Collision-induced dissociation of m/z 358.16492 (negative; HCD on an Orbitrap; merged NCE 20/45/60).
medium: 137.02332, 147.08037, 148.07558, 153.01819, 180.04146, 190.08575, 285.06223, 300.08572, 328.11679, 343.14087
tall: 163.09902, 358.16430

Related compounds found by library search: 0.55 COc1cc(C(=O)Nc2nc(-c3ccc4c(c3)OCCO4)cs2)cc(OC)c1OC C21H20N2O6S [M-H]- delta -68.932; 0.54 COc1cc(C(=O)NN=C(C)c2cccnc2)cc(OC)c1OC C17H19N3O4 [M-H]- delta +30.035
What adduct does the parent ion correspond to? [M-H]-
What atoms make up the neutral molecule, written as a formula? C20H25NO5
Calculated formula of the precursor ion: C20H24NO5-
Deduced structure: COc1cc(C(=O)Nc2cc(C)c(O)cc2C(C)C)cc(OC)c1OC
